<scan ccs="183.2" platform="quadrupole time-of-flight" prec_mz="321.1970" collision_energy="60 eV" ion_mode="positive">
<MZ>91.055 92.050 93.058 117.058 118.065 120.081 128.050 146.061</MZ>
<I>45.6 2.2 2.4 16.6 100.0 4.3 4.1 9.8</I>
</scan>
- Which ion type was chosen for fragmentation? [M+H]+
- Formula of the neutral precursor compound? C21H24N2O
- SMILES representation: C1(Cc2ccccc2)CCCC1NC(=O)C1CC1c1cccnc1
- Name: N-(2-benzylcyclopentyl)-2-(pyridin-3-yl)cyclopropane-1-carboxamide
